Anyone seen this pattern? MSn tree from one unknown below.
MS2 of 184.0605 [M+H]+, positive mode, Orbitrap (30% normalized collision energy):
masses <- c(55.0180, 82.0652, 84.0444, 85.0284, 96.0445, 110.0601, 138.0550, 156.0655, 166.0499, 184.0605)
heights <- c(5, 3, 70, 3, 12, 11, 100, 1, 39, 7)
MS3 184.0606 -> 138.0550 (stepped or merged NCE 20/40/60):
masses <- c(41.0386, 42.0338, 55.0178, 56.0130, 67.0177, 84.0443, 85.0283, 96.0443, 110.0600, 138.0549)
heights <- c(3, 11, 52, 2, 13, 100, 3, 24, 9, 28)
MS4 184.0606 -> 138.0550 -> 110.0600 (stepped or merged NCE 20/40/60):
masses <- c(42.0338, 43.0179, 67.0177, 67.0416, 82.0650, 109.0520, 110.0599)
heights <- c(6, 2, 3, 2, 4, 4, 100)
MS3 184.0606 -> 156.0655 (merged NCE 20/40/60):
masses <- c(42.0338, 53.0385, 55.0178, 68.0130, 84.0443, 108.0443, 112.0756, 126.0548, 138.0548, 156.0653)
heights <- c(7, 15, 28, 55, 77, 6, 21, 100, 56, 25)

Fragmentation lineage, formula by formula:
C8H10NO4+ -(CH2O2)-> C7H8NO2+ -(CO)-> C6H8NO+
C8H10NO4+ -(CO)-> C7H10NO3+
{"formula": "C8H9NO4", "smiles": "Cc1cc(O)cc(=O)n1CC(=O)O"}
